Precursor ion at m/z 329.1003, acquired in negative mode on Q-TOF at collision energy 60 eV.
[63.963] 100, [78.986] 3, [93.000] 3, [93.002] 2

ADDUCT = [M-H]-
FORMULA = C14H22N2O3S2
PRECURSOR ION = C14H21N2O3S2-
RDBE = 5
SMILES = CC1CN(C(=O)NCC(C)(C)c2cccs2)CCS1(=O)=O
